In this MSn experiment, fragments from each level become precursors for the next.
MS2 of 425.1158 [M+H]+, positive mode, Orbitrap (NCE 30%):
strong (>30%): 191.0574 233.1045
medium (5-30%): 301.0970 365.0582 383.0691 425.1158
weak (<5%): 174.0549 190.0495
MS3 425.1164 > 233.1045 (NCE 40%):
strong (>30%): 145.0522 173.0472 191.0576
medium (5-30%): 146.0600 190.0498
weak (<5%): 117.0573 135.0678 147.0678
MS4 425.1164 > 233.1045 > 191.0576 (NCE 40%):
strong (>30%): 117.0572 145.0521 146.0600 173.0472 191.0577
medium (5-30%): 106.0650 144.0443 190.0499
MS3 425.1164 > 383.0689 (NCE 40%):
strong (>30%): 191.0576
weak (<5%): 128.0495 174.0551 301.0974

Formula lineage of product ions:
C22H21N2O5S+ -(C9H6NO2S)-> C13H15NO3+ -(C3H6)-> C10H9NO3+
C22H21N2O5S+ -(C3H6)-> C19H15N2O5S+
Chemical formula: C22H20N2O5S. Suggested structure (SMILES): Cc1oc2ccc(NS(=O)(=O)c3cccc4cccnc34)cc2c1C(=O)OC(C)C.
